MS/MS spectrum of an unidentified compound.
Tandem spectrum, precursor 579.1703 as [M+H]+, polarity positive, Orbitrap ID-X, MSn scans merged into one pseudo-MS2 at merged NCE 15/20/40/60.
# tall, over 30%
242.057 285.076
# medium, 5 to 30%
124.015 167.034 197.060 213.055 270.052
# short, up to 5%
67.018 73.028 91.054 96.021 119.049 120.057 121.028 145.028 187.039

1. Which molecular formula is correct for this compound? C27H30O14
2. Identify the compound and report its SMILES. COc1cc(OC2OC(COC3OCC(O)C(O)C3O)C(O)C(O)C2O)c2c(=O)cc(-c3ccc(O)cc3)oc2c1
3. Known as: Yuankanin
4. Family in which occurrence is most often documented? Thymelaeaceae
